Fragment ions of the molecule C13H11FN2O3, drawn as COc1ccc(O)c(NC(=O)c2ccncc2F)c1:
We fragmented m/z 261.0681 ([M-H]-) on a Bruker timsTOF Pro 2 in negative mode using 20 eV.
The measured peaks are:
149.0116 104
164.0354 102
182.0475 28
198.0438 28
211.0510 27
226.0383 432
241.0619 999
246.0446 76
